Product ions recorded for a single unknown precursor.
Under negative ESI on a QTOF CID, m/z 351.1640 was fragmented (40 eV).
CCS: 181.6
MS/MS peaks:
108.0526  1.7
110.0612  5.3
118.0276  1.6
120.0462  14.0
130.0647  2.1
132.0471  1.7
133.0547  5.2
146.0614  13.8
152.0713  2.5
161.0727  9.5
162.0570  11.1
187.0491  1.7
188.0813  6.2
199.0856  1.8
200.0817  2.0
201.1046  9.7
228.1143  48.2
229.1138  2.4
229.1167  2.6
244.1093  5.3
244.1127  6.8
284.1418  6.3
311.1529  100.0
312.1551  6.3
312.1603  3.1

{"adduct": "[M-H]-", "formula": "C17H22F2N4O2", "smiles": "Cn1ccnc1C1C(C(=O)NC2CC(F)(F)C2)CCC(=O)N1C1CC1", "name": "(2S,3S)-1-cyclopropyl-N-(3,3-difluorocyclobutyl)-2-(1-methyl-1H-imidazol-2-yl)-6-oxopiperidine-3-carboxamide"}
